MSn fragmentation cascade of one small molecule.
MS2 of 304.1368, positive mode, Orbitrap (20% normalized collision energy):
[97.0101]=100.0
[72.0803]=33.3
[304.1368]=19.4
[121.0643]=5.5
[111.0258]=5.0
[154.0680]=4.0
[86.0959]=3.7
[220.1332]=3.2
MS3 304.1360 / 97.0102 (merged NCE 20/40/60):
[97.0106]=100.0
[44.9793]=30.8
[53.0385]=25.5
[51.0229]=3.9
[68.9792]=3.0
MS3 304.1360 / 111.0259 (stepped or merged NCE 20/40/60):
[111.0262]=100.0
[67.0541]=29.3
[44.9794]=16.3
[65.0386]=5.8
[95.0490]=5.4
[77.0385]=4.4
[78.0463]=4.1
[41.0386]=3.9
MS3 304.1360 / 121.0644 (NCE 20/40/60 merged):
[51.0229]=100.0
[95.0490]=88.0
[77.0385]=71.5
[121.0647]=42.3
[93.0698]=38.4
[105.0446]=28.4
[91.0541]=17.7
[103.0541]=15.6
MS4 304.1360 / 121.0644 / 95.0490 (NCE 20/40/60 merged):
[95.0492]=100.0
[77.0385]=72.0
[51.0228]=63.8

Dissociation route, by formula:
C17H22NO2S+, minus C12H17NO2 gives C5H5S+
C17H22NO2S+, minus C11H15NO2 gives C6H7S+
C17H22NO2S+, minus C9H13NOS gives C8H9O+, minus C2H2 gives C6H7O+
ADDUCT: [M+H]+
FORMULA: C17H21NO2S
SMILES: CCCN(Cc1ccsc1)C(=O)C(C)Oc1ccccc1
